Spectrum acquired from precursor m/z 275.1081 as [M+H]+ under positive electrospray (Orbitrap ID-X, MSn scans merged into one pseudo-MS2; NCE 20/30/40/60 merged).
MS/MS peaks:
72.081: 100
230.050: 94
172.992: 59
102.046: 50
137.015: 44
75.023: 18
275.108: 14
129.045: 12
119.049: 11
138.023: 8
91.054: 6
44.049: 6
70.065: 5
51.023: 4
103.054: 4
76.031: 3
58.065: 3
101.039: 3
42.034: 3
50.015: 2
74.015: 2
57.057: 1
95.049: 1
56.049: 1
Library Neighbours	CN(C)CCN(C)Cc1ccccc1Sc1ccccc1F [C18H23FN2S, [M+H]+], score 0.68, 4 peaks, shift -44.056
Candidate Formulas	C7H17F2N4O3P (+0.7 ppm), C9H15FN6OS (-1.4 ppm), C13H20Cl2N2 (+1.7 ppm), C6H13F3N6O3 (+2.6 ppm), C10H16FN4O2P (+4.9 ppm); 16 CHNOPSFCl formulas within 5 ppm
Formula	C13H20Cl2N2
Neutral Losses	C2H7N (dimethylamine or ethylamine) to 230.050
Diagnostic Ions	91.054 = benzyl/tropylium
Class	Benzenoids > Benzene and substituted derivatives > Phenethylamines
Smiles	CN(C)CCN(C)CCc1ccc(Cl)c(Cl)c1
